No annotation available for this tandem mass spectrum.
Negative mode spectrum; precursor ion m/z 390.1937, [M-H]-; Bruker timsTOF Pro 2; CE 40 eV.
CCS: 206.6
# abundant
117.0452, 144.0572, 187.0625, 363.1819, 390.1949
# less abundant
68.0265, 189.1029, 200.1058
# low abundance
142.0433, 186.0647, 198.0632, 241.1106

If [M-H]- is correct, the neutral compound is 390.1937 + 1.0073 = 391.2010 Da.
63 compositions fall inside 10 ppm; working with C22H25N5O2 (+0.4 ppm; RDBE 13).
My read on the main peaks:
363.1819 C21H23N4O2-, loss of hydrogen cyanide (CHN)
200.1058 C13H14NO-, loss of C9H10N4O
189.1029 C11H13N2O-, loss of C11H11N3O
187.0625 C9H7N4O-, loss of C13H17NO
144.0572 C8H6N3-, loss of C14H18N2O2
68.0265 C2H2N3-, loss of C20H22N2O2
Cleaved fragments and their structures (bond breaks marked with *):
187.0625 *NC(=O)c1cccc(-n2cncn2)c1
144.0572 *c1cccc(-n2cncn2)c1
68.0265 *n1cncn1
All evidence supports C22H25N5O2 with the connectivity c1c(C(=O)NC2CCN(Cc3ccccc3)CC2CO)cccc1-n1cncn1.
